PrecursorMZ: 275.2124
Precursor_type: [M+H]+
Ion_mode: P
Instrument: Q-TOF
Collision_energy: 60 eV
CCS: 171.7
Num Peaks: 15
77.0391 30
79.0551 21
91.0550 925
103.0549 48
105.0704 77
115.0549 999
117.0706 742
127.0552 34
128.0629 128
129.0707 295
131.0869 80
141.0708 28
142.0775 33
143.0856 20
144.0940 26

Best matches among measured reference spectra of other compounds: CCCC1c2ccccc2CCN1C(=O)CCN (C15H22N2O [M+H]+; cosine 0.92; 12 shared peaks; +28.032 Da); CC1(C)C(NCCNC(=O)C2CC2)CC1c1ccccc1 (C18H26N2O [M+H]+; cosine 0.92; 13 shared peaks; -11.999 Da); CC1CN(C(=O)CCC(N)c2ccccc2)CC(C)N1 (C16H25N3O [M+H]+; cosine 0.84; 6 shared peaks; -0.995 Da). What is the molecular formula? C17H26N2O. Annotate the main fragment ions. 129.0707 C10H9+, 128.0629 C10H8+, 117.0706 C9H9+, 115.0549 C9H7+, 91.0550 C7H7+. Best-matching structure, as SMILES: CC(C)(CNC1CC(c2ccccc2)C1(C)C)C(N)=O.
